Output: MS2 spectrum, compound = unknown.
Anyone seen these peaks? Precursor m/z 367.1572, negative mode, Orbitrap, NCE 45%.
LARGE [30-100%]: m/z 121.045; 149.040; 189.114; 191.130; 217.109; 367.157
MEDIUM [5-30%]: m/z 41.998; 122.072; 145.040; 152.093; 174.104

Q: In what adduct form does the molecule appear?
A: [M-H]-
Q: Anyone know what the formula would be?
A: C20H21FN4O2
Q: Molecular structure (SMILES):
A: Cc1c(C(=O)N2CCCC(c3n[nH]c(C4CC4)n3)C2)oc2ccc(F)cc12
